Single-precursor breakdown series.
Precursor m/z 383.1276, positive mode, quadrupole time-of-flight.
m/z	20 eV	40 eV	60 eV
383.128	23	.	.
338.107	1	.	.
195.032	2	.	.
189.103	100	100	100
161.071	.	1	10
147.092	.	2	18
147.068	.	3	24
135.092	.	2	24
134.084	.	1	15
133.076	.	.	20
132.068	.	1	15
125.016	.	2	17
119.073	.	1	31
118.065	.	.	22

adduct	[M+H]+
formula	C20H19ClN4O2
smiles	CC(Nc1ccc2c(c1)NC(=O)CC2)c1nc(Cc2ccc(Cl)cc2)no1
name	7-[(1-{3-[(4-chlorophenyl)methyl]-1,2,4-oxadiazol-5-yl}ethyl)amino]-1,2,3,4-tetrahydroquinolin-2-one
